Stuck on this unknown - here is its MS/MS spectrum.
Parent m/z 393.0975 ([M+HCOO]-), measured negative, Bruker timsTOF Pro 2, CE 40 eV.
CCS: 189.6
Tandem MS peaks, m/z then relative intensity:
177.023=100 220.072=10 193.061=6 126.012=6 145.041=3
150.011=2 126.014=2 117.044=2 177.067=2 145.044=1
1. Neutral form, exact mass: 348.0989
2. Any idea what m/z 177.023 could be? C9H6ClN2-
3. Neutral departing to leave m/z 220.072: C7H8ClNO2
4. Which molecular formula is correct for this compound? C16H17ClN4O3
5. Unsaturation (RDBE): 10
6. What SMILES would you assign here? COC1CC(C(N)=O)N(C(=O)c2cnn(-c3ccc(Cl)cc3)c2)C1
